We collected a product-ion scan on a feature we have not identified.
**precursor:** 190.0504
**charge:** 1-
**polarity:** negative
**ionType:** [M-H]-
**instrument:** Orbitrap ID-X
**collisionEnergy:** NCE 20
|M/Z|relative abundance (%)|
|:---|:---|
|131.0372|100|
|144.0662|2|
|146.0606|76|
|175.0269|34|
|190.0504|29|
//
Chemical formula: C10H9NO3. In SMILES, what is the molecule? O=C(O)c1c[nH]c2ccc(OC)cc12. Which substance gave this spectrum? 5-Methoxy-1H-indole-3-carboxylic acid.
